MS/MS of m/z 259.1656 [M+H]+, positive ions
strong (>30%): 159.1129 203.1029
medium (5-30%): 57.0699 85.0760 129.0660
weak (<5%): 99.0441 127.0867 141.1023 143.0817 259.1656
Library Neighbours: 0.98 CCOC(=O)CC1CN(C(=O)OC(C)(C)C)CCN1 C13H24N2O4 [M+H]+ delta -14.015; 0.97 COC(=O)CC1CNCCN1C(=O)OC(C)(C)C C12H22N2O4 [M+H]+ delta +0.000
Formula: C12H22N2O4
Precursor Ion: C12H23N2O4+
Fragments: 203.1029 C8H15N2O4+, 159.1129 C7H15N2O2+, 129.0660 C5H9N2O2+, 99.0441 C5H7O2+, 85.0760 C4H9N2+, 57.0699 C4H9+
Smiles: COC(=O)CC1CN(C(=O)OC(C)(C)C)CCN1
Instrument: Orbitrap ID-X
Collision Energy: 15% (normalized)
